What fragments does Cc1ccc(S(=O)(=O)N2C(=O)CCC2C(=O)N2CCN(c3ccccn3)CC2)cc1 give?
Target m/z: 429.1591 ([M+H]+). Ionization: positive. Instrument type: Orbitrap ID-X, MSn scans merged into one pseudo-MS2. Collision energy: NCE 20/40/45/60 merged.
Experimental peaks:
Big peaks (30-100%)	65.0385 91.0541 94.0412 107.0603
Mid-size peaks (5-30%)	51.0229 63.0228 66.0463 78.0338 81.0697 96.0443 107.0491 109.0646 119.0602 155.0160 429.1587
Small peaks (0-5%)	41.0386 55.0178 77.0385 79.0541 95.0490
